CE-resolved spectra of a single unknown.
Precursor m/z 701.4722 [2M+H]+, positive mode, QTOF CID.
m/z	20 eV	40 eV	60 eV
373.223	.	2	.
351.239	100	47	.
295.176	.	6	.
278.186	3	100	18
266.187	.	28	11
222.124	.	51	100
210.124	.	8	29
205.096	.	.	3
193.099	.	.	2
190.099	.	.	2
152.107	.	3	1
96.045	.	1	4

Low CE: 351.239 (C18H31N4O3+) most intense. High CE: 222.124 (C11H16N3O2+) most intense.
- Major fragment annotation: 351.239 C18H31N4O3+; 278.186 C15H24N3O2+; 266.187 C14H24N3O2+; 222.124 C11H16N3O2+; 210.124 C10H16N3O2+
- Identify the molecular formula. C18H30N4O3
- Structure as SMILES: n1cc(C2C(CNC(=O)CC)CC(=O)N2C(C)(C)C)cn1CCOC
